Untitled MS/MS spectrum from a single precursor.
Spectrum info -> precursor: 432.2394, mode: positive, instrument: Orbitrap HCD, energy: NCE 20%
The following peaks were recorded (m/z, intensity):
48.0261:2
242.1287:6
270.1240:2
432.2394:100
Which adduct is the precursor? [M+H]+
Neutral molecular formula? C25H29N5O2
Structure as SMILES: O=C(Cn1cc(-c2ccccc2)c(N2CCOCC2)n1)N1CCN(c2ccccc2)CC1
